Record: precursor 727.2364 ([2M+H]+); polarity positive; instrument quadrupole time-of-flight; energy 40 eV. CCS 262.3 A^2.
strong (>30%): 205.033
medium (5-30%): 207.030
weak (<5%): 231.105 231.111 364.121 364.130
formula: C18H21NO5S
fragments: 364.121 C18H22NO5S+; 205.033 C11H9O2S+
smiles: COc1ccc2sc(C(=O)N(CC(=O)O)C3CCOCC3)c(C)c2c1
name: 2-[1-(5-methoxy-3-methyl-1-benzothiophen-2-yl)-N-(oxan-4-yl)formamido]acetic acid
